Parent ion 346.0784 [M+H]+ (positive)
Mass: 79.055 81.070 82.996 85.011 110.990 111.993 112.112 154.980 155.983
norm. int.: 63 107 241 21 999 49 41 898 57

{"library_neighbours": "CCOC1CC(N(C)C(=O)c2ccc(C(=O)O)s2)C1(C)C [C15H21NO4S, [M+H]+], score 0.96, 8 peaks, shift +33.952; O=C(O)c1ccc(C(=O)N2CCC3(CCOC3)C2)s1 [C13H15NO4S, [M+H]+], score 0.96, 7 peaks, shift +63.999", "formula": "C14H19NO5S2", "smiles": "CN(C(=O)c1ccc(C(=O)O)s1)C1CCCCC1S(C)(=O)=O", "instrument": "Bruker timsTOF Pro 2", "collision_energy": "60 eV", "ccs": "174.1"}
